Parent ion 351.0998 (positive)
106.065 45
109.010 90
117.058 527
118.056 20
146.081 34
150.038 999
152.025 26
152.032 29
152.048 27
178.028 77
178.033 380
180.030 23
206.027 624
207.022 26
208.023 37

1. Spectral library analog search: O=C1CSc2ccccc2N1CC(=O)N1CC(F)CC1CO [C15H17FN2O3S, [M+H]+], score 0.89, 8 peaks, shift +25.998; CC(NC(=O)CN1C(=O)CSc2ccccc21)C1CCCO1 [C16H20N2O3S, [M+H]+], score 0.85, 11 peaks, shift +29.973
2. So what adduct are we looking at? [M+H]+
3. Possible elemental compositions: C9H12F6N6O2 (-0.2 ppm), C16H18N2O5S (-3.2 ppm), C9H24ClN4O4PS (-5.5 ppm), C9H16ClFN10S (-7.8 ppm), C9H20F2N4O4S2 (+8.9 ppm); 110 CHNOPSFCl formulas within 10 ppm
4. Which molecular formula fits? C16H18N2O5S
5. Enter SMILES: C1Sc2ccccc2N(CC(=O)N2CCOC(CC(=O)O)C2)C1=O
6. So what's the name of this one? 2-{4-[2-(3-oxo-3,4-dihydro-2H-1,4-benzothiazin-4-yl)acetyl]morpholin-2-yl}acetic acid
7. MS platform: Bruker timsTOF Pro 2
8. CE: 20/40/60 eV combined
9. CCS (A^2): 257.7
